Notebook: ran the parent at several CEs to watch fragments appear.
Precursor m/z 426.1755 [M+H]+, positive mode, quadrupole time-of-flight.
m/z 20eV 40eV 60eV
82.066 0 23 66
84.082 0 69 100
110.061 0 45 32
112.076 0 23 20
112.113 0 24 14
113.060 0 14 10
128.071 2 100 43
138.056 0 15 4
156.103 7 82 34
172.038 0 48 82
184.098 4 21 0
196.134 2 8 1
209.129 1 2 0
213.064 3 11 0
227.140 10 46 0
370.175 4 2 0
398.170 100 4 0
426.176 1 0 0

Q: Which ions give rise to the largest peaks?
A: 184.098 C9H14NO3+, 156.103 C8H14NO2+, 128.071 C6H10NO2+, 113.060 C6H9O2+, 112.113 C7H14N+, 112.076 C6H10NO+, 84.082 C5H10N+, 82.066 C5H8N+
Q: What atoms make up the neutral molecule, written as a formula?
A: C19H22F3N5O3
Q: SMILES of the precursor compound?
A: CCOC(=O)C1CCN(C(=O)C(C)n2nnc(-c3cccc(C(F)(F)F)c3)n2)CC1
Q: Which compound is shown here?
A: ethyl 1-(2-{5-[3-(trifluoromethyl)phenyl]-2H-1,2,3,4-tetrazol-2-yl}propanoyl)piperidine-4-carboxylate
